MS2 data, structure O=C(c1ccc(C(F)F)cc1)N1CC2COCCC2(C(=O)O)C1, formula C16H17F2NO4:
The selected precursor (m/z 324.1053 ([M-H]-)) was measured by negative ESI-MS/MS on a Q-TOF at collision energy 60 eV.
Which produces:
Abundant, > 30 %: 107.0309
Less abundant, 5–30 %: 127.0364 [C7H5F2-]
Low abundance, ≤ 5 %: 142.0288 [C9H4NO-],170.0461 [C7H8NO4-]
